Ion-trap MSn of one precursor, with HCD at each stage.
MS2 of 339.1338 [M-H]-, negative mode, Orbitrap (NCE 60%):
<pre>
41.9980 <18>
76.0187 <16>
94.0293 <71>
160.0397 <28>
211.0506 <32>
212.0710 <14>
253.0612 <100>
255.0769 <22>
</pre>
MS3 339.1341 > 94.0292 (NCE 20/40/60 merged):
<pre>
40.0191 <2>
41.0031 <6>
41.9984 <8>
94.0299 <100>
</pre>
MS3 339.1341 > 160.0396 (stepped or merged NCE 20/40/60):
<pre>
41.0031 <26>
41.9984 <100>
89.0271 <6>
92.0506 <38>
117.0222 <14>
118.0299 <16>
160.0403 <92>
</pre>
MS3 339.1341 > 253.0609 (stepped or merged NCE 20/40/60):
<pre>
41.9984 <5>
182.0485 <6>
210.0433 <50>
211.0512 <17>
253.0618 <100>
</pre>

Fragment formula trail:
C19H19N2O4- -(C14H15NO3)-> C5H4NO-
C19H19N2O4- -(C10H13NO2)-> C9H6NO2-
C19H19N2O4- -(C5H10O)-> C14H9N2O3-
Empirical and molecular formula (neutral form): C19H20N2O4. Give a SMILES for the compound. CC(=O)c1cccc(NC(=O)c2ccc(OC3CCOCC3)nc2)c1.
